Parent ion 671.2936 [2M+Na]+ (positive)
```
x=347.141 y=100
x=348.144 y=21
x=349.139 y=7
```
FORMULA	C16H24N2O3S
INSTRUMENT	Bruker timsTOF Pro 2
COLLISION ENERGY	20 eV
CCS	262.2
